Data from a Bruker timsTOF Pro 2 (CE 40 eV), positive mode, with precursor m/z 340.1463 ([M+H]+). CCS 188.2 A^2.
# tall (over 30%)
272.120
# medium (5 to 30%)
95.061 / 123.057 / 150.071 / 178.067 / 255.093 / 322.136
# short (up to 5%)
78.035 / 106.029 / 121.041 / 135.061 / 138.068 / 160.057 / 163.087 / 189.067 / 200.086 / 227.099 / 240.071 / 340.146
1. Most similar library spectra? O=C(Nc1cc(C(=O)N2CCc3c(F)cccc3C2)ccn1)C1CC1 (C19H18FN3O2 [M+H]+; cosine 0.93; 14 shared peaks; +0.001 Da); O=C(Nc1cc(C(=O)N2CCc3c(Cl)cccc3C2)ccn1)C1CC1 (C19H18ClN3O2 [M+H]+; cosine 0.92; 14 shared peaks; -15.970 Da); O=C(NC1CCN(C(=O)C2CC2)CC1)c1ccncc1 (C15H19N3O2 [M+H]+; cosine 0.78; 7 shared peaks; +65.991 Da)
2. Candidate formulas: C16H19F2N3O3 (-1.3 ppm), C19H18FN3O2 (+2.1 ppm), C11H17N9O4 (-3.9 ppm), C10H21F4N3O5 (-8.0 ppm), C9H22ClN9OS (+9.9 ppm); 52 CHNOPSFCl formulas within 10 ppm
3. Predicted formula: C19H18FN3O2
4. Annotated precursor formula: C19H19FN3O2+
5. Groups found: amide; benzene ring; pyridine; aryl fluoride
6. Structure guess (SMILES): O=C(Nc1cc(C(=O)N2CCc3cc(F)ccc3C2)ccn1)C1CC1
7. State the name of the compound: N-[4-(6-fluoro-1,2,3,4-tetrahydroisoquinoline-2-carbonyl)pyridin-2-yl]cyclopropanecarboxamide
